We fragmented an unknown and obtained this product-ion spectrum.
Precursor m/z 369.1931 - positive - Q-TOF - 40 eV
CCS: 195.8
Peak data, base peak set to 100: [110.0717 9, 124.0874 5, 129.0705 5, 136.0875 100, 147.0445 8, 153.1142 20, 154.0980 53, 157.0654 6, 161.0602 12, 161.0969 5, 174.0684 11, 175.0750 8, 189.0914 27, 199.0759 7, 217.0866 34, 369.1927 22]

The [M+H]+ assignment implies a neutral mass of 369.1931 - 1.0073 = 368.1858 Da.
Formula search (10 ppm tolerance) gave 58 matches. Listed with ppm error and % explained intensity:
C13H24N10OS +0.8 ppm, 100%
C10H25FN10O2S -2.3 ppm, 100%
C20H24N4O3 +2.7 ppm, 100%
C15H25ClN8O +5.0 ppm, 100%
C14H25N8O2P +5.5 ppm, 100%
Coverage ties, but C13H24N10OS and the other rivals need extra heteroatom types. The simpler C20H24N4O3 is right (+2.7 ppm; RDBE 11).
Fragment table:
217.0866 C13H13O3+, loss of C7H12N4
189.0914 C12H13O2+, loss of C8H12N4O
161.0602 C10H9O2+, loss of C10H16N4O
153.1142 C7H13N4+, loss of C13H12O3
136.0875 C7H10N3+, loss of C13H15NO3
Q: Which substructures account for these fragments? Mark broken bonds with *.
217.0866 *C(=O)C1CC12CCOc1ccc(OC)cc12
189.0914 *C1CC12CCOc1ccc(OC)cc12
161.0602 *C1(*)CCOc2ccc(OC)cc21
153.1142 *NC1CCc2nc(C)nn2C1
Final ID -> c1cc2c(cc1OC)C1(CCO2)CC1C(=O)NC1CCc2nc(C)nn2C1 | C20H24N4O3
Note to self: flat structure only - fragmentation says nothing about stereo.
